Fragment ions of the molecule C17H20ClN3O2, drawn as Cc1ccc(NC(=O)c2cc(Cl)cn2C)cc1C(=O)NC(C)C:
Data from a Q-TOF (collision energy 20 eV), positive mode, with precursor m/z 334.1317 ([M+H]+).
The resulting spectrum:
Intense [above 30% of base peak]:
275.059 [C14H12ClN2O2+]
Moderate [5-30%]:
116.027 [C5H7ClN+] 219.114 334.132 [C17H21ClN3O2+]
Faint [below 5%]:
142.006 [C6H5ClNO+] 249.079 [C13H14ClN2O+]
